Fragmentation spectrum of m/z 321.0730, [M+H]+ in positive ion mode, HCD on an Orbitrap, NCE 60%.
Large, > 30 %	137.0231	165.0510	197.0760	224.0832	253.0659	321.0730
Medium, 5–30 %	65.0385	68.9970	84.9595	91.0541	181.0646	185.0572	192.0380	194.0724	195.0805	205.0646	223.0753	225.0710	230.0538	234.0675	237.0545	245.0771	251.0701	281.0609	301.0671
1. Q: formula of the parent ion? C17H12F3O3+
2. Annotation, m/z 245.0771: C15H11F2O+
3. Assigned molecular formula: C17H11F3O3
4. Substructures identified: phenol, benzene ring, trifluoromethyl
5. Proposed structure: Cc1ccccc1-c1c(C(F)(F)F)oc2cc(O)ccc2c1=O
